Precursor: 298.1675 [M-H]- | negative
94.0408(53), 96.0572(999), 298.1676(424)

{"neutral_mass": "299.1746", "candidate_formulas": "C16H21N5O (+0.6 ppm), C15H25NO5 (+5.0 ppm), C10H26ClN5O3 (+7.9 ppm), C12H27ClFN3O2 (-9.4 ppm); 17 CHNOPSFCl formulas within 10 ppm", "formula": "C16H21N5O", "fragments": "96.0572 C4H6N3-, 94.0408 C4H4N3-", "groups": "amide, tertiary amine, benzene ring, pyrrolidine", "smiles": "CN1CCC(NC(=O)Cc2cnnn2C)C1c1ccccc1", "instrument": "Bruker timsTOF Pro 2", "collision_energy": "stepped 20/40/60 eV", "ccs": "184.4"}
